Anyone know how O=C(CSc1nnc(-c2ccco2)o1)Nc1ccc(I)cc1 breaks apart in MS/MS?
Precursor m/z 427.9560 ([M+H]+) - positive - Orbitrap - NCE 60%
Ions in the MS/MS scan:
#m/z,norm. int.,Annotation
242.9412,0.09,
167.0727,0.06,
162.0244,0.09,
149.0339,0.07,
132.0441,0.05,C8H6NO+
118.0523,0.05,
110.9896,0.11,
105.0570,0.05,C7H7N+
95.0125,1.00,
93.0332,0.06,
93.0206,0.07,
65.0383,0.09,
